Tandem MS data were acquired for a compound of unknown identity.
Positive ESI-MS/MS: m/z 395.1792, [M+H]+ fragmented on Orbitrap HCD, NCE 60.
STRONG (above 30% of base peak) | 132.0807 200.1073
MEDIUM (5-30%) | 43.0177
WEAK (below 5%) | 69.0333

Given [M+H]+, one obtains M = 395.1792 - 1.0073 = 394.1719 Da.
Mass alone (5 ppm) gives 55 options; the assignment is C23H26N2O2S, error +1.1 ppm, RDBE 12.
Observed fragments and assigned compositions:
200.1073 C13H14NO+, loss of C10H13NOS
132.0807 C9H10N+, loss of C14H17NO2S
43.0177 C2H3O+, loss of C21H24N2OS
Product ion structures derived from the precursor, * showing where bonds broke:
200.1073 *Cc1nc(-c2ccc(CC)cc2)oc1C
Our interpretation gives iCRT3 (C23H26N2O2S): n1c(-c2ccc(CC)cc2)oc(C)c1CSCC(=O)NCCc1ccccc1
